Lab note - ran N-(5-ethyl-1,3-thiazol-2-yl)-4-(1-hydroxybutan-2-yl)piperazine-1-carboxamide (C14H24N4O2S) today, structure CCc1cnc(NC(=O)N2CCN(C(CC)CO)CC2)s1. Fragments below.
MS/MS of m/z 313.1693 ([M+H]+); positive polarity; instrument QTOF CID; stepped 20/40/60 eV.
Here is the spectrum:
mz:159.150 ab:100 (C8H19N2O+),
mz:155.028 ab:96 (C6H7N2OS+),
mz:140.004 ab:7 (C5H4N2OS+),
mz:126.996 ab:4 (C4H3N2OS+),
mz:112.009 ab:3 (C4H4N2S+),
mz:87.092 ab:16 (C4H11N2+),
mz:87.026 ab:5
CCS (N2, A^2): 179.7
